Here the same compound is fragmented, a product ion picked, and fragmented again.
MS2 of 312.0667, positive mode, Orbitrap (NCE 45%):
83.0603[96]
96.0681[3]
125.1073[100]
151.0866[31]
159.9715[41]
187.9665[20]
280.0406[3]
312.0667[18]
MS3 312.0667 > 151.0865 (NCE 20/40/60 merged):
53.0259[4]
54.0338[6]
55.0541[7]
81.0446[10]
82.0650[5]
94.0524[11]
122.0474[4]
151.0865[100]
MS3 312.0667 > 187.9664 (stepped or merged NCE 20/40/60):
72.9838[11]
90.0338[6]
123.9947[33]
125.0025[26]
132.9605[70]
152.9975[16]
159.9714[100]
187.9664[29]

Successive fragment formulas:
C14H16Cl2N3O+ -(C6H5Cl2N)-> C8H11N2O+
C14H16Cl2N3O+ -(C7H12N2)-> C7H4Cl2NO+
Adduct	[M+H]+
Formula	C14H15Cl2N3O
Name	N-(2,3-dichlorophenyl)-2-methyl-5-propylpyrazole-3-carboxamide
Smiles	c1(Cl)cccc(NC(=O)c2cc(CCC)nn2C)c1Cl
